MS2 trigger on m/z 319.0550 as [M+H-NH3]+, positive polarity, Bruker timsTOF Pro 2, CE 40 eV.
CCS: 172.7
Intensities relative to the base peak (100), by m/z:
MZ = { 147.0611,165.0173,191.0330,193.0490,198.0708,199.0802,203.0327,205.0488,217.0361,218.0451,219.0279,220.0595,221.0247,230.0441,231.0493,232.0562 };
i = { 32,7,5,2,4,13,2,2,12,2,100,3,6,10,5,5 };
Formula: C15H14FN3O3S
Smiles: c1cc(-c2sc(C(=O)NC(C(N)=O)C(N)=O)cc2C)ccc1F
Name: 2-{[5-(4-fluorophenyl)-4-methylthiophen-2-yl]formamido}propanediamide
